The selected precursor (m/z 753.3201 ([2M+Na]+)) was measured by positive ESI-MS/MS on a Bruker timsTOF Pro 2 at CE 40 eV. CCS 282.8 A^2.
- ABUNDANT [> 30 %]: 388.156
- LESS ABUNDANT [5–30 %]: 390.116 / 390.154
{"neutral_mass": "365.1661", "formula": "C19H27NO4S"}
